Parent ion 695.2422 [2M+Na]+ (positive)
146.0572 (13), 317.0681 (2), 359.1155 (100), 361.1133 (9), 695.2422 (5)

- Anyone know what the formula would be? C15H20N4O3S
- Structural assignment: Cc1cc(S(=O)(=O)N2CCCn3ncnc32)ccc1OC(C)C
- Compound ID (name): 4-[3-methyl-4-(propan-2-yloxy)benzenesulfonyl]-4H,5H,6H,7H-[1,2,4]triazolo[1,5-a]pyrimidine
- MS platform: Bruker timsTOF Pro 2
- Collision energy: 20/40/60 eV combined
- Collision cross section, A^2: 266.9
